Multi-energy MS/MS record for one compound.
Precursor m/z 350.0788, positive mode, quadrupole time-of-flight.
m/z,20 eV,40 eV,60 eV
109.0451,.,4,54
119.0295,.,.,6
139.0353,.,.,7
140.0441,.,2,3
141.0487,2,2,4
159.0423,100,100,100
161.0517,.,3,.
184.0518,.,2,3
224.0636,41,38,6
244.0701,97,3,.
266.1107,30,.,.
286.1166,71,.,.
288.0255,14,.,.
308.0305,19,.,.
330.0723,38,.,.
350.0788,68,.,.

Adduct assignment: [M+H]+
Which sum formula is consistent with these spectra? C13H14F3N3O3S
Structural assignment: CCCn1c(O)nnc1S(=O)(=O)Cc1cccc(C(F)(F)F)c1
